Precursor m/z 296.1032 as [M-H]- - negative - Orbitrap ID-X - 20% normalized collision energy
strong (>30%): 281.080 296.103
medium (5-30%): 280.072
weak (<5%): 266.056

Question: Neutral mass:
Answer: 297.1113
Question: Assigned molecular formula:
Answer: C16H15N3O3
Question: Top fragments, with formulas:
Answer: 281.080 C15H11N3O3-, 280.072 C15H10N3O3-, 266.056 C14H8N3O3-
Question: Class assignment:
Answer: Diazanaphthalenes / Benzodiazines
Question: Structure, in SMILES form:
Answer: c1ccc(Nc2ncnc3cc(OC)c(OC)cc23)cc1O
Question: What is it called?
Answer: whi-p180
